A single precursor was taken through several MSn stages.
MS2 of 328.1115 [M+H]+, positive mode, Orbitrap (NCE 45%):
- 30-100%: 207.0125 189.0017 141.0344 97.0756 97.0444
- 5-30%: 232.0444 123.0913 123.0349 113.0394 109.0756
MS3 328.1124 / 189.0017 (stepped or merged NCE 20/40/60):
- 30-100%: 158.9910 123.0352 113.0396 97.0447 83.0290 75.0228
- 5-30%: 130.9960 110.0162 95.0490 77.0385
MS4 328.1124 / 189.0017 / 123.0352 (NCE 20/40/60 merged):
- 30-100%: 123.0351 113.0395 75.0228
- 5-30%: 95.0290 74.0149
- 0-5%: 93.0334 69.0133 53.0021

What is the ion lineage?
C14H19FN3O3S+, minus C7H13N3 gives C7H6FO3S+
- Formula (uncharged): C14H18FN3O3S
- SMILES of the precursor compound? C(CNS(=O)(=O)c1cc(F)ccc1OC)n1nc(C)cc1C
